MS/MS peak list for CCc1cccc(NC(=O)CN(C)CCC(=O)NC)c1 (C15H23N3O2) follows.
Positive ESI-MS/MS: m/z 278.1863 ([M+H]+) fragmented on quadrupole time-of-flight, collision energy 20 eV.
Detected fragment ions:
tall: 205.134 [C12H17N2O+], 129.103 [C6H13N2O+], 134.097 [C9H12N+]
medium: 278.187 [C15H24N3O2+], 86.060 [C4H8NO+]
